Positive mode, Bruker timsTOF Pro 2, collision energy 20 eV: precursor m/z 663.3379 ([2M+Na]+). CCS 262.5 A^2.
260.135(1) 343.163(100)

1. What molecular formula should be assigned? C17H24N2O4
